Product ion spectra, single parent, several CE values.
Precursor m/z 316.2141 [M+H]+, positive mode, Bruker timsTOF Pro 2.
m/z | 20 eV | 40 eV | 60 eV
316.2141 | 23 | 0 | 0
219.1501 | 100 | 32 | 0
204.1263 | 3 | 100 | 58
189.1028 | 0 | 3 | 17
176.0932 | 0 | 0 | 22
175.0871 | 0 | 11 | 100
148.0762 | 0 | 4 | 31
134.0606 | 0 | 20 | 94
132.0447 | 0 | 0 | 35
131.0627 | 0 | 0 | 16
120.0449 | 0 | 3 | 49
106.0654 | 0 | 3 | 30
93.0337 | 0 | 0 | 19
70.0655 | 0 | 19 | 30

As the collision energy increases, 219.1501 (C13H19N2O+) gives way to 175.0871 (C10H11N2O+) as the dominant ion.
{"fragments": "219.1501 C13H19N2O+, 189.1028 C11H13N2O+, 175.0871 C10H11N2O+, 148.0762 C9H10NO+, 134.0606 C8H8NO+, 132.0447 C8H6NO+, 120.0449 C7H6NO+, 106.0654 C7H8N+", "formula": "C17H25N5O", "smiles": "CCOc1ccccc1N1CCN(Cc2nnc(C)n2C)CC1"}
